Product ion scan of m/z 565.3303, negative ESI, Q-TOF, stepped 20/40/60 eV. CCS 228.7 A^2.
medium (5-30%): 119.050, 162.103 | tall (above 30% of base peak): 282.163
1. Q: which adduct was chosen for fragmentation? [2M-H]-
2. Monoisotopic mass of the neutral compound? 283.1685
3. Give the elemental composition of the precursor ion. C34H41N6O2-
4. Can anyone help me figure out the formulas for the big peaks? 282.163 C17H20N3O-, 162.103 C9H12N3-, 119.050 C8H7O-
5. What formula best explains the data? C17H21N3O
6. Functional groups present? phenol; benzene ring; pyrimidine
7. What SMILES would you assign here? CC(Nc1ncnc2c1CCCCC2)c1cccc(O)c1
